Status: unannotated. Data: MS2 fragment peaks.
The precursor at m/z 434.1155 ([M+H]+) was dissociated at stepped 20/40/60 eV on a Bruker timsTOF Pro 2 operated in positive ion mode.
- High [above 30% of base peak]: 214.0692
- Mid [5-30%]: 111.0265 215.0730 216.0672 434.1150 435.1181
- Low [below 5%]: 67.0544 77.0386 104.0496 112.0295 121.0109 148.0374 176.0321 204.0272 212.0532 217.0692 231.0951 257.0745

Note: [M+H]+ assumed; M = 434.1155 - 1.0073 = 433.1082 Da.
Candidates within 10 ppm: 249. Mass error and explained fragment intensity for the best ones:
C24H20FN3S2 -0.1 ppm, 97%
C14H19N5O11 +0.3 ppm, 97%
C20H17F2N3O6 -0.7 ppm, 97%
C21H18F3N3O2S +2.4 ppm, 97%
Tie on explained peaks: C21H18F3N3O2S vs C14H19N5O11. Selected C21H18F3N3O2S at +2.4 ppm, RDBE 13.
Proposed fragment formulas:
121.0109 C7H5S+, loss of C14H14F3N3O2
77.0386 C6H5+, loss of C15H14F3N3O2S; phenyl
The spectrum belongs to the C21H18F3N3O2S compound O=C(Cn1cccc(C(F)(F)F)c1=O)NC1CCCc2nc(-c3ccccc3)sc21.
